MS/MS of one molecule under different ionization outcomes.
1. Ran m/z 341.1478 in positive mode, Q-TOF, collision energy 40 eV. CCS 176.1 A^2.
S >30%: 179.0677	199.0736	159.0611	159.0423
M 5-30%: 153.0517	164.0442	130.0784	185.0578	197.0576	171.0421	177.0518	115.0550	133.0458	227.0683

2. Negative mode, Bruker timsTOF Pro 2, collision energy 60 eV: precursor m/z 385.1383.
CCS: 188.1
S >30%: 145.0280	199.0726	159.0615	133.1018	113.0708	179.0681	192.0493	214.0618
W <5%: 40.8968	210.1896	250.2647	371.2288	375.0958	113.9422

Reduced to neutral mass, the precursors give 340.1405 from 341.1478 as [M+H]+, 340.1401 from 385.1383 as [M+HCOO]-.
Formula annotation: C17H19F3N2O2
Annotated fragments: from the [M+H]+ precursor, 199.0736 C11H10F3+, 197.0576 C11H8F3+, 185.0578 C10H8F3+, 171.0421 C9H6F3+, 159.0423 C8H6F3+
Resolved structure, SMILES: CNC(=O)C1CN(C(=O)C2(Cc3ccc(C(F)(F)F)cc3)CC2)C1
Record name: N-methyl-1-(1-{[4-(trifluoromethyl)phenyl]methyl}cyclopropanecarbonyl)azetidine-3-carboxamide
